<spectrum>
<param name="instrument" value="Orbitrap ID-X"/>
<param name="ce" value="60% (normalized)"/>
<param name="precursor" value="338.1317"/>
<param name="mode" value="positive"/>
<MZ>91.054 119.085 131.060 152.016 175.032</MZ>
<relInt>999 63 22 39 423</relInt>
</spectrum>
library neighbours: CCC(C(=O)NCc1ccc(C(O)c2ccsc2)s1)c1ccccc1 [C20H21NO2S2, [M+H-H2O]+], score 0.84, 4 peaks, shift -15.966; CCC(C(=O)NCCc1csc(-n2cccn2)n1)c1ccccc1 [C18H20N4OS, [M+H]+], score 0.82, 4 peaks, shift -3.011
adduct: [M+H]+
candidate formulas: C9H17F2N9OS (-0.2 ppm), C9H23ClF2N5O2P (-0.5 ppm), C19H19N3OS (-1.4 ppm), C13H22Cl2FN5 (+2.4 ppm), C21H20ClNO (+3.2 ppm); 29 CHNOPSFCl formulas within 5 ppm
formula: C19H19N3OS
fragments: 175.032 C9H7N2S+; 119.085 C9H11+; 91.054 C7H7+
groups: amide, benzene ring, thiophene
smiles: CCC(C(=O)NCc1nccnc1-c1cccs1)c1ccccc1
